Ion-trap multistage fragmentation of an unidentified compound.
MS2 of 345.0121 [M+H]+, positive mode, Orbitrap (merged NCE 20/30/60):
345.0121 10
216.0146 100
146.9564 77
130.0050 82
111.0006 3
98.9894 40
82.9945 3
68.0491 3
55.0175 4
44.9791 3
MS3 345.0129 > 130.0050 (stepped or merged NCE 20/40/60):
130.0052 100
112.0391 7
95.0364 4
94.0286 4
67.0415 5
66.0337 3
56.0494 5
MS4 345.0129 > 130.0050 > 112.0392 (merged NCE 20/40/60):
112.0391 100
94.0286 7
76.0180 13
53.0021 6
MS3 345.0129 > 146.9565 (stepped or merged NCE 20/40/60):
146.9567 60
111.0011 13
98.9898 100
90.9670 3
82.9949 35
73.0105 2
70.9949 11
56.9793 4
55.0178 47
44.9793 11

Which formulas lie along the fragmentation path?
C13H14ClN2O3S2+ -(C8H9NO2S2)-> C5H5ClNO+
C13H14ClN2O3S2+ -(C9H11ClN2O)-> C4H3O2S2+
FORMULA: C13H13ClN2O3S2
SMILES: O=S(=O)(c1cccs1)N1CCC(Oc2ccncc2Cl)C1
